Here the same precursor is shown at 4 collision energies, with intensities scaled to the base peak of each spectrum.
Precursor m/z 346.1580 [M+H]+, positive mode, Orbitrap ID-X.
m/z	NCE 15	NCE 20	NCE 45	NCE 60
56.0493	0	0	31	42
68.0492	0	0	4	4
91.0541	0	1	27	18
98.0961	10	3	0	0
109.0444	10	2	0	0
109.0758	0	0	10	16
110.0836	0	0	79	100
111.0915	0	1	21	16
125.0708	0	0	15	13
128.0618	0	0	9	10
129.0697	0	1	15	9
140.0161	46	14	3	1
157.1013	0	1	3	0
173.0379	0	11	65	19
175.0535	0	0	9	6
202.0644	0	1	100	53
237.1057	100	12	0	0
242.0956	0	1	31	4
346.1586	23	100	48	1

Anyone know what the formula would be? C18H23N3O2S. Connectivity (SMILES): Cc1c(S(=O)(=O)N2CC3(CC(c4ccccc4)C3)C2)c(C)nn1C.
